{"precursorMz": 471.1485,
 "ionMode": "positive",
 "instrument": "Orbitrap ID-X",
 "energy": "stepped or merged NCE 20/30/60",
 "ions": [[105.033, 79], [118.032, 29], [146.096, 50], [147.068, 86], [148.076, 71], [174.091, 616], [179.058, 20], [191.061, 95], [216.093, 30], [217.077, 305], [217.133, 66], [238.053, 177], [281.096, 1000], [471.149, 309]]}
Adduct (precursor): [M+H]+. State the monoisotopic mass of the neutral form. 470.1424. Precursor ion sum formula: C23H24FN4O4S+. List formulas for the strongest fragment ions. 281.096 C13H17N2O3S+, 238.053 C11H12NO3S+, 217.077 C12H10FN2O+, 191.061 C10H8FN2O+, 105.033 C7H5O+. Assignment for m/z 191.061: C10H8FN2O+. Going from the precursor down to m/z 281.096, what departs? C10H7FN2O. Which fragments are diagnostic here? 105.033 = benzoyl. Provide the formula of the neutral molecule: C23H23FN4O4S. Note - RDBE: 14. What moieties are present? amide; sulfonamide; benzene ring; pyrrolidine; aryl fluoride. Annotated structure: O=C(NCCn1nc(-c2ccc(F)cc2)ccc1=O)c1ccc(S(=O)(=O)N2CCCC2)cc1.
